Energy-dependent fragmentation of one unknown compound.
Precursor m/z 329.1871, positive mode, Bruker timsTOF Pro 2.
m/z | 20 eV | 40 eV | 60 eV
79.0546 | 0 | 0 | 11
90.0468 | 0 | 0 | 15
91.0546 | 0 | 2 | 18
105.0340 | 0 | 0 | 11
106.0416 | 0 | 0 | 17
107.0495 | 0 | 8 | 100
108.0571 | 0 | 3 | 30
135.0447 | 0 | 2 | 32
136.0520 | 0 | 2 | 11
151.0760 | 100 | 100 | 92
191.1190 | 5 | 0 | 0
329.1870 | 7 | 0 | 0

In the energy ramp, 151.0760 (C9H11O2+) starts as the base peak and 107.0495 (C7H7O+) ends as it.
What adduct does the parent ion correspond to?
[M+H]+
Propose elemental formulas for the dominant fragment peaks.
151.0760 C9H11O2+, 136.0520 C8H8O2+, 135.0447 C8H7O2+, 108.0571 C7H8O+, 107.0495 C7H7O+, 106.0416 C7H6O+, 105.0340 C7H5O+, 91.0546 C7H7+
Formula:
C19H24N2O3
Which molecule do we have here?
3-[(3,4-dimethoxyphenyl)methyl]-3-methyl-1-(2-phenylethyl)urea
Write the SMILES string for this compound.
COc1ccc(CN(C)C(=O)NCCc2ccccc2)cc1OC
